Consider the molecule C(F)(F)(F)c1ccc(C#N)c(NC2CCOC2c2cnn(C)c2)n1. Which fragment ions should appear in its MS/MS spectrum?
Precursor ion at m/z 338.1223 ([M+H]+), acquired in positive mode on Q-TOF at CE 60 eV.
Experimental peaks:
strong (>30%): 126.0157 153.0267 180.0378
medium (5-30%): 95.0612 103.0298 130.0409 141.0455 146.0222 151.0108 168.0378 168.0565 171.0174 173.0330 198.0469 200.0441 206.0535
